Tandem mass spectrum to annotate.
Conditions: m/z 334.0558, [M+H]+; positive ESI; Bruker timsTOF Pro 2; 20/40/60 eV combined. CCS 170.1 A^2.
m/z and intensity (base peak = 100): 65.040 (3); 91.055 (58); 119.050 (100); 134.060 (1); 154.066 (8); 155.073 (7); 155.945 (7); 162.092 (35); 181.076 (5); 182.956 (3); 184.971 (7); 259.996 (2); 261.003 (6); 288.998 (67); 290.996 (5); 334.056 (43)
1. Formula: C15H16BrN3O
2. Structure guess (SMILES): CCNC(=O)c1cccc(CNc2ncccc2Br)c1
3. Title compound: 3-{[(3-bromopyridin-2-yl)amino]methyl}-N-ethylbenzamide
